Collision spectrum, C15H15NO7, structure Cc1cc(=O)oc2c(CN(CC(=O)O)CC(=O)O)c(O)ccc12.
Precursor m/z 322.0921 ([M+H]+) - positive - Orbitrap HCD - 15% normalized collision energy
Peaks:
<88.0391, 21>; <134.0447, 100>; <189.0549, 17>
